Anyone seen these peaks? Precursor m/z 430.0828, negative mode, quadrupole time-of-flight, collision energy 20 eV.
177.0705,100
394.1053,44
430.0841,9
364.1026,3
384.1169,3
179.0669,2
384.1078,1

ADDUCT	[M+Cl]-
CANDIDATE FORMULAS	C11H26ClN3O8S (+1.2 ppm), C13H23ClFN7S2 (+1.3 ppm), C15H20F3N3O4S (+1.9 ppm), C13H17N9O4S (+2.5 ppm); 154 CHNOPSFCl formulas within 10 ppm
FORMULA	C15H20F3N3O4S
SMILES	CCNS(=O)(=O)C1CCN(C(=O)NCc2ccc(OC(F)F)c(F)c2)C1
